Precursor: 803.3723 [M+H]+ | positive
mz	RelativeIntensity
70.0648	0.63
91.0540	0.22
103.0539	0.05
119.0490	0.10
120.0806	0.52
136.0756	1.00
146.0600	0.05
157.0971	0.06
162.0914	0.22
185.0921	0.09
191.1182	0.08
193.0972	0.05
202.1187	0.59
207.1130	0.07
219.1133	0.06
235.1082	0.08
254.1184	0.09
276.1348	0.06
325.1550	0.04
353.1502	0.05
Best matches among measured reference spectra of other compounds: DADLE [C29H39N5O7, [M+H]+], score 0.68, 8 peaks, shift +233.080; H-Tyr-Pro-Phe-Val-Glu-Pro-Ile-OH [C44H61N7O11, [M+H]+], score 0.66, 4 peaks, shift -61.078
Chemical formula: C40H50N8O10
Which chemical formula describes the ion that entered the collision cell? C40H51N8O10+
Which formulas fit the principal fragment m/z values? 202.1187 C8H16N3O3+, 162.0914 C10H12NO+, 136.0756 C8H10NO+, 120.0806 C8H10N+, 70.0648 C4H8N+
Diagnostic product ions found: 136.0756 = tyrosine immonium, 120.0806 = phenylalanine immonium, 91.0540 = benzyl/tropylium, 70.0648 = pyrrolinium (proline/pyrrolidine immonium)
Which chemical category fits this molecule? Amino acids, peptides, and analogues
SMILES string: CC(NC(=O)C(N)Cc1ccc(O)cc1)C(=O)NC(Cc1ccccc1)C(=O)NCC(=O)NC(Cc1ccc(O)cc1)C(=O)N1CCCC1C(=O)NC(CO)C(N)=O
Name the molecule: Dermorphin
Organism(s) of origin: Agalychnis callidryas
Instrument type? Orbitrap ID-X
Energy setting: stepped or merged NCE 20/30/60
